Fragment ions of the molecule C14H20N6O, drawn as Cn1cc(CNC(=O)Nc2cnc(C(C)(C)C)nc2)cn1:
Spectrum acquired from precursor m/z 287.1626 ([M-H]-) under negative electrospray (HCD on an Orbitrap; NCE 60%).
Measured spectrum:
dominant, 30-100%:
150.103
intermediate, 5-30%:
109.027, 134.072, 135.079
